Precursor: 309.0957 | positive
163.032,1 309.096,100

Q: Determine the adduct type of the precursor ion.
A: [M+H]+
Q: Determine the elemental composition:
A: C14H11F3N4O
Q: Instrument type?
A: Orbitrap ID-X
Q: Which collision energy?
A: NCE 20%
